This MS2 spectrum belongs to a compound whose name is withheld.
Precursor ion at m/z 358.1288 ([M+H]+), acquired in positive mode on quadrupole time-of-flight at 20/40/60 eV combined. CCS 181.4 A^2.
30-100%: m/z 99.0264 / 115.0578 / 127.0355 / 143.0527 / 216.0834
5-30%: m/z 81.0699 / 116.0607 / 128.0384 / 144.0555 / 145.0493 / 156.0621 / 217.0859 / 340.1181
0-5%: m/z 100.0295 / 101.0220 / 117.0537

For [M+H]+ the neutral molecule weighs 358.1288 - 1.0073 = 357.1215.
Candidates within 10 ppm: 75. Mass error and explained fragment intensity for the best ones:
C10H21F2N7OS2 -0.5 ppm, 98%
C12H19N7O4S -1.1 ppm, 100%
C17H21F2NO3S +1.4 ppm, 100%
C11H22F2N5O2PS +4.3 ppm, 98%
C15H18F3N5S -5.5 ppm, 98%
Coverage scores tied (C17H21F2NO3S, C12H19N7O4S); formula set to C17H21F2NO3S (+1.4 ppm, RDBE 7).
Observed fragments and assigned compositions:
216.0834 C10H12F2NO2+, loss of C7H10OS
143.0527 C7H11OS+, loss of C10H11F2NO2
127.0355 C7H5F2+, loss of C10H17NO3S
115.0578 C6H11S+, loss of C11H11F2NO3
99.0264 C5H7S+, loss of C12H15F2NO3
Possible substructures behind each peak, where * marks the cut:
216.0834 *N(CCC(=O)O)Cc1cccc(F)c1F
143.0527 *C(=O)CC1CCSCC1
127.0355 *Cc1cccc(F)c1F
115.0578 *CC1CCSCC1
Confirmed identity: 3-{N-[(2,3-difluorophenyl)methyl]-2-(thian-4-yl)acetamido}propanoic acid, C17H21F2NO3S, O=C(O)CCN(Cc1cccc(F)c1F)C(=O)CC1CCSCC1
